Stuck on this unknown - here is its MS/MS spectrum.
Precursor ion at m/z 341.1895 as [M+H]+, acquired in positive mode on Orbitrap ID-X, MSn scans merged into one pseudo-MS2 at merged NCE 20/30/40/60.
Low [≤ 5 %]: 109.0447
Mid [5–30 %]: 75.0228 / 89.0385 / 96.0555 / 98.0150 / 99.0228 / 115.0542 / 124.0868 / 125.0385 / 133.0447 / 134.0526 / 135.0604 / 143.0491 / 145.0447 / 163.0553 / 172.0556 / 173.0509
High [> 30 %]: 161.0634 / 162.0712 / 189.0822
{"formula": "C18H21FN6", "smiles": "n1(CC)nc(C)c(CN2CCc3[nH]cnc3C2c2ccc(F)cc2)n1"}
